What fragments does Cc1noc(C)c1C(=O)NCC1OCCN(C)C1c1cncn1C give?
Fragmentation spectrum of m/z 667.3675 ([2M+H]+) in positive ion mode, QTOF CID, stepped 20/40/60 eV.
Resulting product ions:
[{334.1869, 100} C16H24N5O3+; {277.1304, 24} C13H17N4O3+; {112.0756, 15} C6H10NO+; {182.1276, 5} C9H16N3O+; {194.1279, 4} C10H16N3O+; {125.0701, 3} C6H9N2O+; {124.0423, 2}]
Collision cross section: 242.1
